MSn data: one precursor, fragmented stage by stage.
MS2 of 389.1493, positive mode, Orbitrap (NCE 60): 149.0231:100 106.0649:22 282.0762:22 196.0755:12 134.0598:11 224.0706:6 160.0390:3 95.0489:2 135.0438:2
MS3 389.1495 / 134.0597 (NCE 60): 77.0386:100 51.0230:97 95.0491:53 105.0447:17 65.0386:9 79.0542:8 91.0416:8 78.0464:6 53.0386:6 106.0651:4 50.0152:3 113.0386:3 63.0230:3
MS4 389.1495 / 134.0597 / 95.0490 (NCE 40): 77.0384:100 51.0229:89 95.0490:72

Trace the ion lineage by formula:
C23H21N2O4+, minus C15H13NO3 gives C8H8NO+, minus C2HN gives C6H7O+
Q: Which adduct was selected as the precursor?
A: [M+H]+
Q: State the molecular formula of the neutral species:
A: C23H20N2O4
Q: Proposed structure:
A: Cc1ccc(C(=O)N(C)c2ccccc2)cc1NC(=O)c1ccc2c(c1)OCO2
